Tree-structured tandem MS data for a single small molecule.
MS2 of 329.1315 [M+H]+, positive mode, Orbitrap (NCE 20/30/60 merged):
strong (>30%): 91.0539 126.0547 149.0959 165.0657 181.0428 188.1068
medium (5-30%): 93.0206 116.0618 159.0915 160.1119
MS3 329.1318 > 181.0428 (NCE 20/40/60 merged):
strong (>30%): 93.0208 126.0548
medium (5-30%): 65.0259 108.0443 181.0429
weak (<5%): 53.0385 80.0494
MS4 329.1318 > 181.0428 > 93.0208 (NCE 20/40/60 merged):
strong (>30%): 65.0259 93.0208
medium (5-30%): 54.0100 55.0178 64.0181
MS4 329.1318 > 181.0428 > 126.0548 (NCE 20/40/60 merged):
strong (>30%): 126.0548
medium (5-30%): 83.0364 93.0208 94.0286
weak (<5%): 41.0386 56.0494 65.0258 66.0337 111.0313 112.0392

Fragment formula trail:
C18H21N2O2S+ -(C10H12O)-> C8H9N2OS+ -(C3H6NS)-> C5H3NO+
Formula	C18H20N2O2S
Smiles	c1(OC(=S)N(C)c2cccc(OC)n2)ccc2c(c1)CCCC2
Name	Liranaftate
